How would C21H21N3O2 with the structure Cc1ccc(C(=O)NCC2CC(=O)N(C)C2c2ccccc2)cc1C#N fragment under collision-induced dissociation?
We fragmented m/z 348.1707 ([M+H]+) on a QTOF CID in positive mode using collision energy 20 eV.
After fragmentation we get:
5-30%:
131.086 [C10H11+], 144.045 [C9H6NO+], 188.107 [C12H14NO+]
>30%:
176.108 [C11H14NO+], 348.171 [C21H22N3O2+]
Ion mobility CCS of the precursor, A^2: 192.8
